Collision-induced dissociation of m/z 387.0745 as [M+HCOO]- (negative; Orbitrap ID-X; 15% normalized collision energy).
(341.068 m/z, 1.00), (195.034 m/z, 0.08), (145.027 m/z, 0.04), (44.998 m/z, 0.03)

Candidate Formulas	C14H13F3N4OS (+0.2 ppm), C9H16F5N2O4P (-1.4 ppm), C11H12ClFN8O2 (+2.1 ppm); 52 CHNOPSFCl formulas within 5 ppm
Formula	C14H13F3N4OS
Fragments	341.068 C14H12F3N4OS-, 145.027 C7H4F3-
Smiles	Cc1nnc(N2CC(NC(=O)c3ccccc3C(F)(F)F)C2)s1
